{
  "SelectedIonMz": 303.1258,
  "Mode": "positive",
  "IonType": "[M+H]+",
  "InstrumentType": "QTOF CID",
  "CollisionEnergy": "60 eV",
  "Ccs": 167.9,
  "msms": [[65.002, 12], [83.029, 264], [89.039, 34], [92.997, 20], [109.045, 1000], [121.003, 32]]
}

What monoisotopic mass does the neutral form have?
302.1179
From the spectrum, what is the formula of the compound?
C15H15FN4O2
What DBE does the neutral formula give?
10
Give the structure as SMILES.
C(=O)(c1cc(C(N)=O)[nH]n1)N(Cc1ccccc1F)C1CC1
